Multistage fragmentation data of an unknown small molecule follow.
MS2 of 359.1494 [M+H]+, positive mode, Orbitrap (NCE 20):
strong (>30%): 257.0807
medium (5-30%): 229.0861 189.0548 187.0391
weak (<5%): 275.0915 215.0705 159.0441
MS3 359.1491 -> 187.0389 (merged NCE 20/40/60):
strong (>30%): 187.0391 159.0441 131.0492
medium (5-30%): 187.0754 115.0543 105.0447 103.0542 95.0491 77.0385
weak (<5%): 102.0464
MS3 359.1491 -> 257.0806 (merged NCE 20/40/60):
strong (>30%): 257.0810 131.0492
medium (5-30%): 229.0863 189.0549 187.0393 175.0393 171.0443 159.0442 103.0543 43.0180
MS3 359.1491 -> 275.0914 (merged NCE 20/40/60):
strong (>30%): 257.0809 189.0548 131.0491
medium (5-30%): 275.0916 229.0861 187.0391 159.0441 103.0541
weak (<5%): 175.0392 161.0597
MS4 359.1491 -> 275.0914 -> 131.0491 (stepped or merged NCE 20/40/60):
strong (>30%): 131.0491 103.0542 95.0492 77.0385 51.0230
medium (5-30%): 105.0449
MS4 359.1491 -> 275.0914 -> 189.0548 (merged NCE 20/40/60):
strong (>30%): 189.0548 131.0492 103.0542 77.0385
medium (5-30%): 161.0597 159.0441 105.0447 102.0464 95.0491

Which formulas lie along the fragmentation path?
C20H23O6+ -(C9H16O3)-> C11H7O3+
C20H23O6+ -(C5H10O2)-> C15H13O4+
C20H23O6+ -(C5H8O)-> C15H15O5+ -(C6H8O4)-> C9H7O+
C20H23O6+ -(C5H8O)-> C15H15O5+ -(C4H6O2)-> C11H9O3+
Provide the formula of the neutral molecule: C20H22O6. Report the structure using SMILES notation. C=C1COC(c2c(OC)ccc3ccc(=O)oc23)C1OC(=O)CC(C)C.
